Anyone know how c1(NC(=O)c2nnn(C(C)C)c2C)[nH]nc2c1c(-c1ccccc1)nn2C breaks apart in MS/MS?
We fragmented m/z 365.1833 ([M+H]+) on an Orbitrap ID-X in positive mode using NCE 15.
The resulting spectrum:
m=169.1084 h=100.0 (C7H13N4O+)
m=170.0924 h=7.3
m=197.0822 h=35.7 (C11H9N4+)
m=365.1829 h=12.5 (C18H21N8O+)
